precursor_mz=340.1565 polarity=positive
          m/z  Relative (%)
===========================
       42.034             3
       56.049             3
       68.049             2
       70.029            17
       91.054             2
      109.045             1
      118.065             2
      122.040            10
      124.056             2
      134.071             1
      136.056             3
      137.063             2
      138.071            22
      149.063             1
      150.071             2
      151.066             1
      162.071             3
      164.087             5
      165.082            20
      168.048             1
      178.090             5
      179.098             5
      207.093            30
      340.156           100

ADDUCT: [M+H]+
FORMULA: C18H18FN5O
FRAGMENTS: 207.093 C11H12FN2O+, 165.082 C9H10FN2+, 138.071 C8H9FN+
SMILES: Cc1cn2nc(C(=O)N3CCN(c4ccccc4F)CC3)ccc2n1
INSTRUMENT: Orbitrap ID-X
COLLISION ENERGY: merged NCE 20/45/60
